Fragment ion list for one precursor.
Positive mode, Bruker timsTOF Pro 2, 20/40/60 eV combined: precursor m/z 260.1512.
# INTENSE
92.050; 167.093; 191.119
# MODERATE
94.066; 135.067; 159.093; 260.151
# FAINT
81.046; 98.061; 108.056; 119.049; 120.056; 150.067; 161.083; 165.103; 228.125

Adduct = [M+H]+
Neutral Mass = 259.1433
Precursor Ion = C13H18N5O+
Fragments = 191.119 C11H15N2O+, 167.093 C7H11N4O+, 159.093 C10H11N2+, 135.067 C6H7N4+, 92.050 C6H6N+
Formula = C13H17N5O
Rdbe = 8
Groups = methoxy, tertiary amine, pyridine, pyrrolidine
Smiles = c1ccncc1CN1CC(OC)CC1c1ncn[nH]1
